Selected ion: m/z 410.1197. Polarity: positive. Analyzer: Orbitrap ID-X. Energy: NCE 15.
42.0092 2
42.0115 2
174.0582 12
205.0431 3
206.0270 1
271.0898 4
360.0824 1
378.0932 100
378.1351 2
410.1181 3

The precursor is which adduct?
[M+H]+
Provide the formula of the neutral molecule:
C18H23N3O4S2
Loss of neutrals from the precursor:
CH4O (methanol) to 378.0932
Deduced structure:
COC1(CNC(=O)c2csc(-c3ccccc3)n2)CCN(S(C)(=O)=O)CC1
